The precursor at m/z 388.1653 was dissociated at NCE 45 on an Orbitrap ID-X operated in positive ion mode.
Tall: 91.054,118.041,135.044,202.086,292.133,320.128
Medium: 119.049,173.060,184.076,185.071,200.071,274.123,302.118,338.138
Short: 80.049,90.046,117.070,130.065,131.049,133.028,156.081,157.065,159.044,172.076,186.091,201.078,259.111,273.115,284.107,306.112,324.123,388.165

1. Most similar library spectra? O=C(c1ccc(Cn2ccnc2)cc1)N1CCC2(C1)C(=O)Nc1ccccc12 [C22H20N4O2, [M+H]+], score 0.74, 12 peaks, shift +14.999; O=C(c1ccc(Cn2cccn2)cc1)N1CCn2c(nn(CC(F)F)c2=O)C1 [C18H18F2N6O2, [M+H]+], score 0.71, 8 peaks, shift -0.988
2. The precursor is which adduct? [M+H]+
3. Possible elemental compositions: C21H23F2N3S (-0.1 ppm), C23H21N3O3 (-0.7 ppm), C8H22F5N9OS (-2.1 ppm), C16H26FN5OS2 (+4.5 ppm); 51 CHNOPSFCl formulas within 5 ppm
4. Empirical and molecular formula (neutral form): C23H21N3O3
5. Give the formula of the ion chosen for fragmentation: C23H22N3O3+
6. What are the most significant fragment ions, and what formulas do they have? 320.128 C20H18NO3+, 302.118 C20H16NO2+, 292.133 C19H18NO2+, 202.086 C12H12NO2+, 173.060 C11H9O2+, 135.044 C8H7O2+, 118.041 C8H6O+, 91.054 C7H7+
7. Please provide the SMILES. n1(Cc2ccc(C(=O)N3CCCC4(C3)OC(=O)c3ccccc34)cc2)ccnc1
